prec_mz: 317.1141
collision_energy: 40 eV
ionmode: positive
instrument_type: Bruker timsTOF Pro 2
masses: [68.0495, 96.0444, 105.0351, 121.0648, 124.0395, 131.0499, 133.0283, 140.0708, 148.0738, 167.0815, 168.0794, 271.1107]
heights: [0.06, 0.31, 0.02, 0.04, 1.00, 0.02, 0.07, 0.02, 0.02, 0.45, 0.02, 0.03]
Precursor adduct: [M+H]+. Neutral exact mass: 316.1059. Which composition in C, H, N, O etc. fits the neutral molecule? C16H16N2O5. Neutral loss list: CH2O2 (formic acid (or H2O + CO)) to 271.1107. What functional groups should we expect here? carboxylic acid; amide; benzene ring. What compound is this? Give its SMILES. Cc1noc(C(=O)N2CCOc3ccccc3C2C(=O)O)c1C.
